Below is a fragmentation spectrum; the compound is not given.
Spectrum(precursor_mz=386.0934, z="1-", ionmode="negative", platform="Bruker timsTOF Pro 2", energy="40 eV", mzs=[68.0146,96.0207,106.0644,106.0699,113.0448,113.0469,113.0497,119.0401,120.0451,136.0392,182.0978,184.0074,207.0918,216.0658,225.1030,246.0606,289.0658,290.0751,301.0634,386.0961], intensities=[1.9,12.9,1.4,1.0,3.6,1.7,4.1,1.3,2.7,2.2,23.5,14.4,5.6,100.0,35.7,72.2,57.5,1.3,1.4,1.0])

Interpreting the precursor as [M-H]- gives M = 386.0934 + 1.0073, i.e. 387.1007 Da.
Elemental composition C17H17N5O4S (+1.4 ppm, RDBE 12), picked from 145 formulas within 10 ppm.
Observed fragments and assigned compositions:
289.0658 C14H13N2O3S-, loss of C3H3N3O
246.0606 C13H12NO2S-, loss of C4H4N4O2
184.0074 C7H6NO3S-, loss of C10H10N4O
96.0207 C3H2N3O-, loss of C14H14N2O3S
Rough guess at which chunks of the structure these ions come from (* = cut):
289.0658 *NC(=O)c1ccc(S(=O)(=O)Nc2ccc(C)cc2)cc1
246.0606 *c1ccc(S(=O)(=O)Nc2ccc(C)cc2)cc1
96.0207 *Cc1n[nH]c(=O)[nH]1
Output: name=4-[(4-methylphenyl)sulfamoyl]-N-[(5-oxo-4,5-dihydro-1H-1,2,4-triazol-3-yl)methyl]benzamide; formula=C17H17N5O4S; smiles=c1cc(S(=O)(=O)Nc2ccc(C)cc2)ccc1C(=O)NCc1n[nH]c(=O)[nH]1
